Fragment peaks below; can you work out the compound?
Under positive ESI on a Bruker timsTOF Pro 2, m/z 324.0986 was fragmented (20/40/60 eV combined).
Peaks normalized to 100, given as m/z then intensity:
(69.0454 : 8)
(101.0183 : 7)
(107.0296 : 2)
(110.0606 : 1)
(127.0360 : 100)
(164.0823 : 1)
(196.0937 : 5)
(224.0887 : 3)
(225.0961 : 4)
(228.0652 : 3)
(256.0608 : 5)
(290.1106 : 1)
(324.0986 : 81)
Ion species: [M+H]+
Formula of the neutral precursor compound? C15H15F2N3OS
Deduced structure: S(c1ncc[nH]1)C1CCCN(Cc2ccc(F)cc2F)C1=O
